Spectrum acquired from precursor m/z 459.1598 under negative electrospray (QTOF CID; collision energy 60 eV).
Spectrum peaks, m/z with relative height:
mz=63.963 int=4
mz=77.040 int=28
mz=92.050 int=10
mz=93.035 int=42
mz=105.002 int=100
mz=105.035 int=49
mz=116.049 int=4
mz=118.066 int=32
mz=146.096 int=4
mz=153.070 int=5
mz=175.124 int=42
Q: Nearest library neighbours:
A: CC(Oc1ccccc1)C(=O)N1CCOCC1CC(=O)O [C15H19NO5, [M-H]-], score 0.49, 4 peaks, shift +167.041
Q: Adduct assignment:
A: [M+HCOO]-
Q: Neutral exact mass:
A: 414.1613
Q: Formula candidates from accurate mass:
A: C22H26N2O4S (+0.6 ppm), C14H22N8O7 (+1.1 ppm), C18H30Cl2F2N2O2 (-8.8 ppm), C17H32ClFN2O2S2 (+9.2 ppm); 156 CHNOPSFCl formulas within 10 ppm
Q: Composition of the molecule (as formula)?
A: C22H26N2O4S
Q: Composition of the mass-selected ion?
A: C23H27N2O6S-
Q: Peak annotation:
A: 146.096 C10H12N-, 118.066 C8H8N-, 105.035 C7H5O-, 105.002 C3H5O2S-, 93.035 C6H5O-, 92.050 C6H6N-, 77.040 C6H5-, 63.963 O2S-
Q: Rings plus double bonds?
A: 11
Q: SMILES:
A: O=C(NC1CCN(S(=O)(=O)C2CC2)CC1)C(Oc1ccccc1)c1ccccc1
